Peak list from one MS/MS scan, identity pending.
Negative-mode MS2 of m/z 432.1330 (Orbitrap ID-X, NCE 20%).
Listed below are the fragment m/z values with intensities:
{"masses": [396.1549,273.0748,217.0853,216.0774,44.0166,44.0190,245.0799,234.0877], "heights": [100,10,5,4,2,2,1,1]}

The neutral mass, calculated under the [M+Cl]- assumption, is 432.1330 - 34.9694 = 397.1636 Da.
Candidates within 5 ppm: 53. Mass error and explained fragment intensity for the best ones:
C21H23N3O5 -0.4 ppm, 97%
C13H27N5O7S +1.2 ppm, 97%
C14H20FN9O4 +3.5 ppm, 97%
Equal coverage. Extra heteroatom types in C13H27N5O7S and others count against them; C21H23N3O5 stands (-0.4 ppm, RDBE 12).
Annotated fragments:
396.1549 C21H22N3O5-, loss of hydrogen chloride (ClH)
217.0853 C11H11N3O2-, loss of C10H12ClO3
216.0774 C11H10N3O2-, loss of C10H13ClO3
The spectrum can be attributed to Navarixin, C21H23N3O5, CCC(Nc1c(Nc2cccc(C(=O)N(C)C)c2O)c(=O)c1=O)c1ccc(C)o1.
